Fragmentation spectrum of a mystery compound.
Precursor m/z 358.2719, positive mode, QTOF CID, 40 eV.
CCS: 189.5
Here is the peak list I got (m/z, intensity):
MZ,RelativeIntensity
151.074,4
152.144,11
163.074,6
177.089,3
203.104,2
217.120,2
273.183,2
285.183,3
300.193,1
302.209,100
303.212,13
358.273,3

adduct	[M+H]+
formula	C19H31N7
smiles	CC(C)(C)n1ncc2c(N)nc(N3CCCC(C4CCCNC4)C3)nc21
name	6-{[3,3'-bipiperidin]-1-yl}-1-tert-butyl-1H-pyrazolo[3,4-d]pyrimidin-4-amine
